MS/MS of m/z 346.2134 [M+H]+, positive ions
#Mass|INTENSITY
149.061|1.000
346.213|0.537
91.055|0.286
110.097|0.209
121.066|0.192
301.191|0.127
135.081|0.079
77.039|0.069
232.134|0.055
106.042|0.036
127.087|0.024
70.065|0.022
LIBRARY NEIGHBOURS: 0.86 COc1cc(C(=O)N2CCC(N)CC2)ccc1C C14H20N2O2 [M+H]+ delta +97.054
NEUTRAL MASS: 345.2052
CANDIDATE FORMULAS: C19H27N3O3 (+2.6 ppm), C9H28FN9O2S (-2.7 ppm), C13H29F2N3O5 (-4.1 ppm), C14H27F4N3O2 (+6.3 ppm), C16H29ClFN5 (-9.9 ppm); 27 CHNOPSFCl formulas within 10 ppm
FORMULA: C19H27N3O3
FRAGMENTS: 301.191 C18H25N2O2+, 149.061 C9H9O2+, 121.066 C8H9O+, 110.097 C7H12N+, 91.055 C7H7+
SMILES: COc1cc(C(=O)N2CCC(N3CCCC3C(N)=O)CC2)ccc1C
INSTRUMENT: Bruker timsTOF Pro 2
COLLISION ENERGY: stepped 20/40/60 eV
CCS: 192.1
